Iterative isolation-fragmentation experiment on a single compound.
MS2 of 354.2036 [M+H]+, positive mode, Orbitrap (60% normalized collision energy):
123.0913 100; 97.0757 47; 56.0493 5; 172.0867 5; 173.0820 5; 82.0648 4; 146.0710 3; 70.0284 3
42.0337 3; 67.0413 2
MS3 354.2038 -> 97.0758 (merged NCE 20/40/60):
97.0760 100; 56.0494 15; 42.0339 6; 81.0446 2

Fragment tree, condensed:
C18H24N7O+ -(C13H15N5O)-> C5H9N2+
{"formula": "C18H23N7O", "smiles": "O=C(NC(C)c1cnn(C)c1C)N1CCN(c2ccc(C#N)cn2)CC1"}
